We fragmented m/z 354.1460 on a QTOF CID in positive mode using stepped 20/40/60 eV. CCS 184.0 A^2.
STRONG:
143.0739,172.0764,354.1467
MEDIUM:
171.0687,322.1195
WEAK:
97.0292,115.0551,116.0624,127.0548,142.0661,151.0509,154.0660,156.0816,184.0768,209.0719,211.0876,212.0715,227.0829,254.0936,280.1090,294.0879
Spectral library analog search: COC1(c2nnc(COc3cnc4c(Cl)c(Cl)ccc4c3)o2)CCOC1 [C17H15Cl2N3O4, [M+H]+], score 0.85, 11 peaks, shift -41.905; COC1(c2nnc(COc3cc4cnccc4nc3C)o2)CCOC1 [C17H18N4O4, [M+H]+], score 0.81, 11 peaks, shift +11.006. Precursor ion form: [M+H]+. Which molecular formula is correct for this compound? C19H19N3O4. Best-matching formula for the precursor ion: C19H20N3O4+. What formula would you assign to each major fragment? 322.1195 C18H16N3O3+; 184.0768 C12H10NO+; 172.0764 C11H10NO+; 171.0687 C11H9NO+; 143.0739 C10H9N+. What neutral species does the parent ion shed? CH4O (methanol) to 322.1195. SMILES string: COC1(c2nnc(COc3ccc(-c4ccccc4)nc3)o2)CCOC1. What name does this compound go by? 5-{[5-(3-methoxyoxolan-3-yl)-1,3,4-oxadiazol-2-yl]methoxy}-2-phenylpyridine.
